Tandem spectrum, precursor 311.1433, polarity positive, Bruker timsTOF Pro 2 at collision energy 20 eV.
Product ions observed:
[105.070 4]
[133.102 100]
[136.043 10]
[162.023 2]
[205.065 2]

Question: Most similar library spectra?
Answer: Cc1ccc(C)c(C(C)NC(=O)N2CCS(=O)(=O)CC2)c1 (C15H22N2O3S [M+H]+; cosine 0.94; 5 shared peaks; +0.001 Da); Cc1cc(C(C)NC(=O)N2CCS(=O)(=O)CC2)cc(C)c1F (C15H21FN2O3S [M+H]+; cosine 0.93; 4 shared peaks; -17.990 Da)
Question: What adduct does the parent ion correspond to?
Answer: [M+H]+
Question: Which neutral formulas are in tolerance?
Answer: C15H22N2O3S (+2.9 ppm), C14H27ClO3S (-3.0 ppm), C11H21F2N4O2P (-3.2 ppm), C14H25Cl2FN2 (-6.0 ppm), C16H23O4P (+8.5 ppm); 35 CHNOPSFCl formulas within 10 ppm
Question: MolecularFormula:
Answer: C15H22N2O3S
Question: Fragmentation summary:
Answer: 136.043 C4H10NO2S+, 133.102 C10H13+, 105.070 C8H9+
Question: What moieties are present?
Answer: sulfone, urea, benzene ring
Question: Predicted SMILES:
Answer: CCc1ccc(C(C)NC(=O)N2CCS(=O)(=O)CC2)cc1
